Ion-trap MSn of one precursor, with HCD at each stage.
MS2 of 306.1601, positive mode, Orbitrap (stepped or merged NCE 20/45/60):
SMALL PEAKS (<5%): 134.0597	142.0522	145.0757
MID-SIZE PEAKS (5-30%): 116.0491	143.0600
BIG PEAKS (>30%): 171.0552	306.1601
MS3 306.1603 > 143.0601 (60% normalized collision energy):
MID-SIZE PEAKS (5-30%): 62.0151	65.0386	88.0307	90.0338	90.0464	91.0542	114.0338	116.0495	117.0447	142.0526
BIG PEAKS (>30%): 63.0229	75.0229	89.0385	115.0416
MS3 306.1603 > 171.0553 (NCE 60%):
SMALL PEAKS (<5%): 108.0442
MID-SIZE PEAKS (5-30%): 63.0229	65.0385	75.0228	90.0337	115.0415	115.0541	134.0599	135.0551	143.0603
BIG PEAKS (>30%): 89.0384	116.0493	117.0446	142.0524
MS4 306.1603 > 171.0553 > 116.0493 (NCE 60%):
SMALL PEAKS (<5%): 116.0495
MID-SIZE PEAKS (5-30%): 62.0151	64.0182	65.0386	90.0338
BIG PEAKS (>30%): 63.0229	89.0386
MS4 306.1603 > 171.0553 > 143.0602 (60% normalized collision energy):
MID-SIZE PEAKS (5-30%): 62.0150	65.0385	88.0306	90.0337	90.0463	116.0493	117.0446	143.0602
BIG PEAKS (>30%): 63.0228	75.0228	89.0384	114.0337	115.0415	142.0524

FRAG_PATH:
C19H20N3O+ -(C10H13NO)-> C9H7N2+
C19H20N3O+ -(C9H13N)-> C10H7N2O+ -(C2HNO)-> C8H6N+
C19H20N3O+ -(C9H13N)-> C10H7N2O+ -(CO)-> C9H7N2+
ADDUCT	[M+H]+
FORMULA	C19H19N3O
SMILES	CCc1cccc(C)c1NC(=O)c1ccc(-n2cccn2)cc1
